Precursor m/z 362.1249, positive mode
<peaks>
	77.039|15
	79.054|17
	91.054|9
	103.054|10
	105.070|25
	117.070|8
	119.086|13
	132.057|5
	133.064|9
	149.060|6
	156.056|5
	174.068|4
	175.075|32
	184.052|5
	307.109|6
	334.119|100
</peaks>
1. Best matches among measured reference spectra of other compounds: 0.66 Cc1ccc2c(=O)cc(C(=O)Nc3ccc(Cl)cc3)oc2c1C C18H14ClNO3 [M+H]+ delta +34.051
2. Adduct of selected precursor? [M+H]+
3. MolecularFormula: C19H15N5O3
4. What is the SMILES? Cc1ccc2c(=O)cc(C(=O)Nc3ccc(-n4ncnn4)cc3)oc2c1C
5. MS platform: Bruker timsTOF Pro 2
6. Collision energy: 20/40/60 eV combined
7. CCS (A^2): 194.9
